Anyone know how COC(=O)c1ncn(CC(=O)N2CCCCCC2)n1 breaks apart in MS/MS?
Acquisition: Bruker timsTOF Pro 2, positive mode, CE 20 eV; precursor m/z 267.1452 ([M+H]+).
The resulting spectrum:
strong (>30%): 235.120 267.146
medium (5-30%): 140.108 98.097 253.130
